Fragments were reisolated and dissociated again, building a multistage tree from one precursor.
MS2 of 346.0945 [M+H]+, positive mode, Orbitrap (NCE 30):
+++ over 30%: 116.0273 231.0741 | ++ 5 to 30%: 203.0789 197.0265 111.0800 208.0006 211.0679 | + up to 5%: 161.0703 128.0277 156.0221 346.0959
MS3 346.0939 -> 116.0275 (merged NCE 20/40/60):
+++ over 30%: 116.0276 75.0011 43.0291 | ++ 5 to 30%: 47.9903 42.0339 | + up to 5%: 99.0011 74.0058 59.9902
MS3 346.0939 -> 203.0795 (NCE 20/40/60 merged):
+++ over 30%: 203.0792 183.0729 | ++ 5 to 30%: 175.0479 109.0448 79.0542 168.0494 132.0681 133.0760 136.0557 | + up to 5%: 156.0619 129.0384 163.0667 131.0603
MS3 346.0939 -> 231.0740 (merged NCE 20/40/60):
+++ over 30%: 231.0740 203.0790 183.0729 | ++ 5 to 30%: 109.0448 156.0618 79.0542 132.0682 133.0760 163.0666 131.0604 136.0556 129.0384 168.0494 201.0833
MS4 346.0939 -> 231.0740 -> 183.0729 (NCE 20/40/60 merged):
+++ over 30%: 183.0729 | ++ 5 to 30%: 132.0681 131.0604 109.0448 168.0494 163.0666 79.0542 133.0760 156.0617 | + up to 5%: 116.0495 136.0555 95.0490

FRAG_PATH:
C13H15F3N5OS+ -(C10H9F3N2O)-> C3H6N3S+
C13H15F3N5OS+ -(C4H5N3OS)-> C9H10F3N2+
C13H15F3N5OS+ -(C3H5N3S)-> C10H10F3N2O+ -(CHFO)-> C9H9F2N2+
{"formula": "C13H14F3N5OS", "smiles": "Cc1nnc(NC(=O)Cn2nc(C(F)(F)F)c3c2CCCC3)s1"}
